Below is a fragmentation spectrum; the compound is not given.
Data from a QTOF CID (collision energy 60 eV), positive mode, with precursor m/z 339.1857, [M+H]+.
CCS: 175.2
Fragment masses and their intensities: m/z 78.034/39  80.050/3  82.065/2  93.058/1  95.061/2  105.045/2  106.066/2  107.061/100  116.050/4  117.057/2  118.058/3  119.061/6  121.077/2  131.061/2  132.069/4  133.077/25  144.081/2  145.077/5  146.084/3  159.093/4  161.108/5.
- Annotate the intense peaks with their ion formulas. 161.108 C10H13N2+; 159.093 C10H11N2+; 145.077 C9H9N2+; 133.077 C8H9N2+; 119.061 C7H7N2+; 116.050 C8H6N+; 107.061 C6H7N2+; 78.034 C5H4N+
- Fragment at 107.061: C6H7N2+
- Deduce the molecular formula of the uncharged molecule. C16H26N4O2S
- What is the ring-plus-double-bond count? 6
- What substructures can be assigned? aniline nitrogen, sulfonamide, pyridine, piperidine
- Deduced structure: CN(C1CCN(c2ccccn2)CC1)S(=O)(=O)N1CCCCC1
